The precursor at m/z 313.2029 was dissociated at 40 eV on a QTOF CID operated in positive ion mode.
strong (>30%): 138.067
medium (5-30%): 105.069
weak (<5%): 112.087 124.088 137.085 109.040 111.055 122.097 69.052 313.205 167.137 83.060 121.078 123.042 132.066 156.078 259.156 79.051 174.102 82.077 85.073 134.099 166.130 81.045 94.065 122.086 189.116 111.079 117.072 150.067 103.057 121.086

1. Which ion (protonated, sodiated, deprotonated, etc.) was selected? [M+H]+
2. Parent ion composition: C18H25N4O+
3. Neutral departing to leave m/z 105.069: C10H16N4O
4. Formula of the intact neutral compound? C18H24N4O
5. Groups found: secondary amine, pyridine, morpholine
6. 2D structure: Cc1cnccc1C(C)NCc1cccnc1N1CCOCC1
7. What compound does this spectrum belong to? [1-(3-methylpyridin-4-yl)ethyl]({[2-(morpholin-4-yl)pyridin-3-yl]methyl})amine
